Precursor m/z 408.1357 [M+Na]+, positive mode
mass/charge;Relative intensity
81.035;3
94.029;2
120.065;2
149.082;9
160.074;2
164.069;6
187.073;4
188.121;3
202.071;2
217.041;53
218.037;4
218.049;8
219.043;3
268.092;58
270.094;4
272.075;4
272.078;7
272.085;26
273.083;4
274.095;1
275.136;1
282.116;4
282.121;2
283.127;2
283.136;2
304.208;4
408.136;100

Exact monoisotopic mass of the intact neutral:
385.1460
Possible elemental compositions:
C15H26F3N3OS2 (-1.2 ppm), C20H23N3O3S (+1.2 ppm), C22H21F2NO3 (-6.4 ppm), C17H24F5NOS (-8.8 ppm); 103 CHNOPSFCl formulas within 10 ppm
Neutral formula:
C20H23N3O3S
Can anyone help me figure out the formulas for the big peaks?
272.085 C14H14N3OS+; 268.092 C14H15NNaO3+; 218.049 C9H11N2NaOS+; 218.037 C10H8N3OS+; 217.041 C9H10N2NaOS+; 164.069 C7H11NNaO2+; 149.082 C9H11NO+; 81.035 C5H5O+
Key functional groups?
amide, benzene ring, piperidine, thiazole
Elucidated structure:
O=C(Nc1nc(C2CC2)cs1)C1CCN(C(=O)COc2ccccc2)CC1
Compound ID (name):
N-(4-cyclopropyl-1,3-thiazol-2-yl)-1-(2-phenoxyacetyl)piperidine-4-carboxamide
Which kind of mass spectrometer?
Bruker timsTOF Pro 2
Which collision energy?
40 eV
Collision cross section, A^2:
189.6
